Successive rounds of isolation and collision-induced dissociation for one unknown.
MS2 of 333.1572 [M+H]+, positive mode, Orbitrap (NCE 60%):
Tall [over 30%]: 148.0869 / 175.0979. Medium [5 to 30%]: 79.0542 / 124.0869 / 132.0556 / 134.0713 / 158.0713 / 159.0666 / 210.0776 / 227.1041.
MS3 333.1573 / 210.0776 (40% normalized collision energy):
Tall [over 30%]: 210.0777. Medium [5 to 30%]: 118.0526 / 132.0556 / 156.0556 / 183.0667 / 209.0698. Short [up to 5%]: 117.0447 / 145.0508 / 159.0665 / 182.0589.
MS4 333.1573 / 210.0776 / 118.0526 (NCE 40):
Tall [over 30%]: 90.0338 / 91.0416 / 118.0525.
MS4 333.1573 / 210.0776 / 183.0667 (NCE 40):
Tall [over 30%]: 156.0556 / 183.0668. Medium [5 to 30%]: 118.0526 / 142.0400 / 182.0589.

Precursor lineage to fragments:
C17H17N8+, minus C6H9N3 gives C11H8N5+, minus C4H2N3 gives C7H6N2+
C17H17N8+, minus C6H9N3 gives C11H8N5+, minus CHN gives C10H7N4+
FORMULA: C17H16N8
CLASS: Benzimidazoles
SMILES: c1cc(Nc2cc(C3CC3)[nH]n2)nc(Nc2ccc3nc[nH]c3c2)n1
